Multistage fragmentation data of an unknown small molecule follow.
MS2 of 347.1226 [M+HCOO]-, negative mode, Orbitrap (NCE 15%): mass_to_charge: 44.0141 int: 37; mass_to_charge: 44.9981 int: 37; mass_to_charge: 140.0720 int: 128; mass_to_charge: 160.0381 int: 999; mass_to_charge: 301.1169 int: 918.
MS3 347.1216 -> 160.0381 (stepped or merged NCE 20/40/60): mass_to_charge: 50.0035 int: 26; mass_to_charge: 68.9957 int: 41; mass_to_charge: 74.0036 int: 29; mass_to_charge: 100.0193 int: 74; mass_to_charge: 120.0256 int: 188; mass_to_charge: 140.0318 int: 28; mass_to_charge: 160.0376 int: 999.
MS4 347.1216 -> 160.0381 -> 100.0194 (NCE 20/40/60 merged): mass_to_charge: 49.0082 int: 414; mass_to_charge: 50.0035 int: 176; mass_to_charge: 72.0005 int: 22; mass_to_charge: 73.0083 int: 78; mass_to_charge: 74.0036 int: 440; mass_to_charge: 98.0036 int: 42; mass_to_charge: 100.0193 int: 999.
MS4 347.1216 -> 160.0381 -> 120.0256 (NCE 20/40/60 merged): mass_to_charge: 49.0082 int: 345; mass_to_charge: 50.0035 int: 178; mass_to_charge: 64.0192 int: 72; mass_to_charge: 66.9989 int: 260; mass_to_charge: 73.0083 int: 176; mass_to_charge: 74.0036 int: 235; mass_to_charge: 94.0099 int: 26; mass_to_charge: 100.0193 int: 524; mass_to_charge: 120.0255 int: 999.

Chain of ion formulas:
C15H18F3N2O4- -(C8H13NO4)-> C7H5F3N- -(F3H3)-> C7H2N-
C15H18F3N2O4- -(C8H13NO4)-> C7H5F3N- -(F2H2)-> C7H3FN-
{"formula": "C14H17F3N2O2", "smiles": "O=C(NCCC(O)C1CC1)Nc1cccc(C(F)(F)F)c1"}
